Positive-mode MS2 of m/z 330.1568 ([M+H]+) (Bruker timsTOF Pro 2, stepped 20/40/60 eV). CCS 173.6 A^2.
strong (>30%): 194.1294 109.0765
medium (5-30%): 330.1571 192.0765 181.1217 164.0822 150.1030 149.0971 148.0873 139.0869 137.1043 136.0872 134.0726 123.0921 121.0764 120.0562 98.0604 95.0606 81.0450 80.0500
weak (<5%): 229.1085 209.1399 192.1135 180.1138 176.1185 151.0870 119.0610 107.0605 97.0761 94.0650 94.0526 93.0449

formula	C16H19N5O3
precursor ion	C16H20N5O3+
fragments	194.1294 C10H16N3O+; 164.0822 C8H10N3O+; 150.1030 C8H12N3+; 139.0869 C7H11N2O+; 123.0921 C7H11N2+; 109.0765 C6H9N2+; 95.0606 C5H7N2+; 81.0450 C4H5N2+
smiles	CCn1cc(C2CN(Cc3nc(-c4ccoc4)no3)CCO2)cn1
